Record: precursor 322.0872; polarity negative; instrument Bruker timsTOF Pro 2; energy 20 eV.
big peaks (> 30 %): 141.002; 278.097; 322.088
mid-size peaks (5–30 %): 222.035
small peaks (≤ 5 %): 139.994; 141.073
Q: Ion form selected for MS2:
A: [M-H]-
Q: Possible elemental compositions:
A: C14H17N3O4S (+1.5 ppm), C9H15ClF5N5 (+2.7 ppm), C16H19Cl2N3 (-3.5 ppm), C19H14FNO3 (-4.0 ppm); 63 CHNOPSFCl formulas within 10 ppm
Q: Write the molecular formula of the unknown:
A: C14H17N3O4S
Q: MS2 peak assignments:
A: 278.097 C13H16N3O2S-, 222.035 C9H8N3O2S-, 141.002 C6H5O2S-
Q: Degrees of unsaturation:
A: 8
Q: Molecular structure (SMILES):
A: CC(C)(C)n1cc(NS(=O)(=O)c2ccc(C(=O)O)cc2)cn1
